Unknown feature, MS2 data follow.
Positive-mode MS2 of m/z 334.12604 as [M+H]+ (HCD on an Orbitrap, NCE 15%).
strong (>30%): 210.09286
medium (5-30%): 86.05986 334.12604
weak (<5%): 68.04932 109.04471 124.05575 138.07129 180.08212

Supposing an [M+H]+ ion, M works out to 334.12604 - 1.0073 = 333.1188 Da.
formula_candidates=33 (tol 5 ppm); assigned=C18H17F2NO3; error=+3.3 ppm; rdbe=10
Explaining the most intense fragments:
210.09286 C11H13FNO2+, loss of C7H5FO
86.05986 C4H8NO+, loss of C14H10F2O2
Match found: C18H17F2NO3 / OCC12COC(c3ccc(F)cc3)N1C(c1ccc(F)cc1)OC2
